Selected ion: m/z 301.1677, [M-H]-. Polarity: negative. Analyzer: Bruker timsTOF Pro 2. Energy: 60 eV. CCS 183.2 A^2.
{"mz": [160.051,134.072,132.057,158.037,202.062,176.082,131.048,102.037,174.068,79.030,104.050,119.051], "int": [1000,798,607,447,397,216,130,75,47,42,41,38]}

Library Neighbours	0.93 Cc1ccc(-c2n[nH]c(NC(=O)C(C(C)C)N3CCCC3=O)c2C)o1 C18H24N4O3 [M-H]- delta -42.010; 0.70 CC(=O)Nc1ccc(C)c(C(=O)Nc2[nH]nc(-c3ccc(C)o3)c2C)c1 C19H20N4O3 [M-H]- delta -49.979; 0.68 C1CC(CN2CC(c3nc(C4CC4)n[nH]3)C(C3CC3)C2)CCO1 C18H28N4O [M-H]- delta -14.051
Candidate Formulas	C16H22N4O2 (+2.3 ppm), C15H27ClN2O2 (-3.7 ppm), C13H26N4O2S (-8.8 ppm), C11H20F2N8 (-9.7 ppm); 16 CHNOPSFCl formulas within 10 ppm
Formula	C16H22N4O2
Groups	amide, tertiary amine, furan, pyrazole
Smiles	Cc1ccc(-c2n[nH]c(NC(=O)CN3CC(C)(C)C3)c2C)o1
Name	2-(3,3-dimethylazetidin-1-yl)-N-[4-methyl-3-(5-methylfuran-2-yl)-1H-pyrazol-5-yl]acetamide
